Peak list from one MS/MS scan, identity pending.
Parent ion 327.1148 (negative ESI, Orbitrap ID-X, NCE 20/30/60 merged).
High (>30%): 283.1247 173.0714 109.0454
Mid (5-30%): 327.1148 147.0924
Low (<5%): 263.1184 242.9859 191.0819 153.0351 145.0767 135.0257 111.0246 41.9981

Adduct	[M-H]-
Formula	C18H17FN2O3
Smiles	O=C(Cc1ccc(F)cc1)NCc1ccc(C(=O)O)c(C2CC2)n1
